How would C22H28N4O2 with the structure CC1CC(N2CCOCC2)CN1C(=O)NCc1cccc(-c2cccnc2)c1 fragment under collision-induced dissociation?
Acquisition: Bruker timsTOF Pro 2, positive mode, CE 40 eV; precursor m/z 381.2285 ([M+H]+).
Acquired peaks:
mz,intensity,formula
84.0813,3,C5H10N+
100.0767,2,C5H10NO+
112.0763,5,C6H10NO+
127.0872,2,C6H11N2O+
129.1030,16,C6H13N2O+
155.0822,100,C7H11N2O2+
168.0816,12,C12H10N+
197.1296,2,C10H17N2O2+
211.0872,5,C13H11N2O+
CCS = 185.4
